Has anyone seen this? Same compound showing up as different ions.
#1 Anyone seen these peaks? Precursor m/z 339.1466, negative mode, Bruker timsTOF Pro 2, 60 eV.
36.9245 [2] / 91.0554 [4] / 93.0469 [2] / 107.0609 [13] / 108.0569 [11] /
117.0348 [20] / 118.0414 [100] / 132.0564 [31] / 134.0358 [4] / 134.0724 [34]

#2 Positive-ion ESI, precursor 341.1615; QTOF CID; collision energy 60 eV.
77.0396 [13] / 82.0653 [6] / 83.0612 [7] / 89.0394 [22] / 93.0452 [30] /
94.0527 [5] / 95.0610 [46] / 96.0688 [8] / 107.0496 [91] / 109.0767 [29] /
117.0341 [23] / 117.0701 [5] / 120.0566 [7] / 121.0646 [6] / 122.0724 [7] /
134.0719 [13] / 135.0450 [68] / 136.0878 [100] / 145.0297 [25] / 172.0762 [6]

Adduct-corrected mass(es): 340.1539 from 339.1466 as [M-H]-, 340.1542 from 341.1615 as [M+H]+.
From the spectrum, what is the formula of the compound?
C18H20N4O3
Label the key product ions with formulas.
from the [M+H]+ precursor, 136.0878 C7H10N3+, 135.0450 C8H7O2+, 107.0496 C7H7O+, 95.0610 C5H7N2+, 93.0452 C5H5N2+
Tentative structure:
Cc1nccnc1N1CCN(C(=O)Cc2ccc(C(=O)O)cc2)CC1
